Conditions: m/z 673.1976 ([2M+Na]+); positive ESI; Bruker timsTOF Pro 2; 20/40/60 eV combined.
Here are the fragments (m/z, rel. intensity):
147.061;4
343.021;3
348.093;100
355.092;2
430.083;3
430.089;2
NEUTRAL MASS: 325.1038
FORMULA: C15H14F3N3O2
SMILES: O=C(NCc1ccncc1)NCc1c(F)cccc1OC(F)F
